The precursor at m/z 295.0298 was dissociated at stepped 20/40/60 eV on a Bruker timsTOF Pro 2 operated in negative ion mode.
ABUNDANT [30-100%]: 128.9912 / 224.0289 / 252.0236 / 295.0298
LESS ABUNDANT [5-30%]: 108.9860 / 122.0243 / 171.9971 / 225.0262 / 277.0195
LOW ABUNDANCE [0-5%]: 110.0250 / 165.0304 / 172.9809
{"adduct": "[M-H]-", "formula": "C13H10ClFN2O3", "precursor_ion": "C13H9ClFN2O3-", "neutral_losses": "CHNO (isocyanic acid) to 252.0236", "smiles": "NC(=O)c1ccc(CNC(=O)c2ccc(Cl)c(F)c2)o1"}
